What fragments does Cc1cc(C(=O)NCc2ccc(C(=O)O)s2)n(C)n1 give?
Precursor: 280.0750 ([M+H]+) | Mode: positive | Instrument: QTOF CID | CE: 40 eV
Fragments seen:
85.011:5[C4H5S+] 97.011:17[C5H5S+] 97.077:33[C5H9N2+] 113.006:45[C5H5OS+] 123.056:16[C6H7N2O+] 140.083:17[C6H10N3O+] 141.001:100[C6H5O2S+] 152.083:8[C7H10N3O+]
